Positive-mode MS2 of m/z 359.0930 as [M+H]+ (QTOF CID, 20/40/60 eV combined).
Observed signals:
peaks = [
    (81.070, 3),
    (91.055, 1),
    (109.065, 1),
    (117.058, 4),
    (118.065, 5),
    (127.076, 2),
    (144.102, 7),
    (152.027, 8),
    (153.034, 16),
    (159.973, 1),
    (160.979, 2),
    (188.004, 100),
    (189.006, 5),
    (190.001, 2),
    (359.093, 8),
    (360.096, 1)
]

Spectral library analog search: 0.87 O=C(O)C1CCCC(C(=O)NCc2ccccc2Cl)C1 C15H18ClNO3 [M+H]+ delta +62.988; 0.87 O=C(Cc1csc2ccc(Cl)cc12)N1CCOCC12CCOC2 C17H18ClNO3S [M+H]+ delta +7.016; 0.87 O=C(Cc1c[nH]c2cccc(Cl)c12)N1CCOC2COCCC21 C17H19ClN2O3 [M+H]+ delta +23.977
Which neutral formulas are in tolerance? C16H20Cl2N2O3 (+1.7 ppm), C8H18ClF3N4O6 (-2.7 ppm), C13H16F5N2O2P (-3.4 ppm), C11H18F3N4O2PS (+4.8 ppm); 128 CHNOPSFCl formulas within 10 ppm
What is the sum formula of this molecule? C16H20Cl2N2O3
Which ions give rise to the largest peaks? 188.004 C8H8Cl2N+; 152.027 C8H7ClN+; 144.102 C7H14NO2+; 118.065 C8H8N+; 117.058 C8H7N+
Predicted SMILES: CC(Nc1ccc(Cl)cc1Cl)C(=O)NC1CCC(C(=O)O)CC1
